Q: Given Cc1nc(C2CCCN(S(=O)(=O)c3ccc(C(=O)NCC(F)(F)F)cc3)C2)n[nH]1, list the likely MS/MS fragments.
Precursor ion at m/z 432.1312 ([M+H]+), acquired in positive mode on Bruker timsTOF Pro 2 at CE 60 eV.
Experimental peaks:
mass=68.049, h=50
mass=82.053, h=35
mass=82.065, h=69
mass=83.073, h=89
mass=84.056, h=111
mass=96.056, h=33
mass=97.064, h=86
mass=103.018, h=94
mass=105.033, h=35
mass=110.072, h=999
mass=111.067, h=83
mass=123.079, h=100
mass=134.072, h=59
mass=136.087, h=133
mass=137.083, h=88
mass=148.087, h=29
mass=150.103, h=38
mass=165.114, h=166
mass=174.053, h=31
mass=269.140, h=47
Ion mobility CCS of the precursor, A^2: 203.9
